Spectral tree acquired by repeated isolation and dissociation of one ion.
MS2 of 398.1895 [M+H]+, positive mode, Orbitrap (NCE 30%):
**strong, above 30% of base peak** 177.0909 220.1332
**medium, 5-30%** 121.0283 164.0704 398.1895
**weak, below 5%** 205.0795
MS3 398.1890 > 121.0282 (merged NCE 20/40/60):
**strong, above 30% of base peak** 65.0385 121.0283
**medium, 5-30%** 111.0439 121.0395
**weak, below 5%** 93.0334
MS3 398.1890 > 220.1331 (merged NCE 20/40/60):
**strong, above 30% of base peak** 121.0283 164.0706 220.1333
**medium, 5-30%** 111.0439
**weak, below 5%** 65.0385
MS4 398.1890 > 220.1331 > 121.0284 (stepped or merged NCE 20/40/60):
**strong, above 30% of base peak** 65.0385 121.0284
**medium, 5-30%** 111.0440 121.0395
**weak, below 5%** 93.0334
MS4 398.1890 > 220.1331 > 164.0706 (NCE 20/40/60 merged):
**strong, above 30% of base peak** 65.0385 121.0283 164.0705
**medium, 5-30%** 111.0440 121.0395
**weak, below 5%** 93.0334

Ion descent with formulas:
C22H28N3O2S+ -(C15H23N3S)-> C7H5O2+
C22H28N3O2S+ -(C9H10N2S)-> C13H18NO2+ -(C6H13N)-> C7H5O2+
C22H28N3O2S+ -(C9H10N2S)-> C13H18NO2+ -(C4H8)-> C9H10NO2+
Which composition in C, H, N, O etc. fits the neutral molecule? C22H27N3O2S. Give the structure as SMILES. CCCCOc1ccc(C(=O)NCCn2nc(C)c(-c3ccsc3)c2C)cc1.
